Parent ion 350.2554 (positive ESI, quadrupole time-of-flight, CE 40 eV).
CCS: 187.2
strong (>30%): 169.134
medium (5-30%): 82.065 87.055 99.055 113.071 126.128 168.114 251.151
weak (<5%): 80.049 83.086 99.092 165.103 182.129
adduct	[M+H]+
formula	C18H31N5O2
smiles	Cc1cc(CN2CCN(C(=O)NCCN3CCCC(C)C3)CC2)no1
